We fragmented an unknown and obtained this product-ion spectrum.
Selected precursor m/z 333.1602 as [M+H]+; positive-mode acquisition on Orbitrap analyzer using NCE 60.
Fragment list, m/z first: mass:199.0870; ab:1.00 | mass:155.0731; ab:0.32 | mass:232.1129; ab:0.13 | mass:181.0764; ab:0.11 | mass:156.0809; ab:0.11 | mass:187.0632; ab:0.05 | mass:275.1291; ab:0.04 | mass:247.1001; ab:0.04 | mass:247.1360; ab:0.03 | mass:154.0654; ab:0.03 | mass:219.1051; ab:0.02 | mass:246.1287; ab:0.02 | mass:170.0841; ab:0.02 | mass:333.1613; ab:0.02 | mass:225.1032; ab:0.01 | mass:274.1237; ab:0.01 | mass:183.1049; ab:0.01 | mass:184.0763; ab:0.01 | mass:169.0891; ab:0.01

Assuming [M+H]+, subtracting the adduct gives 333.1602 - 1.0073 = 332.1529 Da for the neutral.
Accurate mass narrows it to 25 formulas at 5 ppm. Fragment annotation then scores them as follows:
C21H20N2O2 +1.3 ppm, 98%
C18H21FN2O3 -2.1 ppm, 86%
C11H18F2N8O2 +2.5 ppm, 90%
C16H21ClN6 +3.9 ppm, 88%
C11H21FN8OS -4.2 ppm, 79%
Scoring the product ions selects C21H20N2O2 (mass error +1.3 ppm, RDBE 13).
Product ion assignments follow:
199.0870 C12H11N2O+, loss of C9H10O
181.0764 C12H9N2+, loss of C9H12O2
156.0809 C11H10N+, loss of C10H11NO2
155.0731 C11H9N+, loss of C10H12NO2
Product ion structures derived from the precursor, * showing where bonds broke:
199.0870 *NC(=O)c1ccc(-c2ccncc2)cc1
156.0809 *c1ccc(-c2ccncc2)cc1
155.0731 *c1ccc(-c2ccncc2)cc1
The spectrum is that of ROCK inhibitor-2, C21H20N2O2, SMILES n1ccc(-c2ccc(C(=O)NC(C)c3cccc(OC)c3)cc2)cc1.
